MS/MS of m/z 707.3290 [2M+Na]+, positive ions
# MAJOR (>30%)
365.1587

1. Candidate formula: C18H22N4O3
2. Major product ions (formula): 365.1587 C18H22N4NaO3+
3. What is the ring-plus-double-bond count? 10
4. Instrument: Bruker timsTOF Pro 2
5. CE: stepped 20/40/60 eV
6. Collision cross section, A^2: 269.4
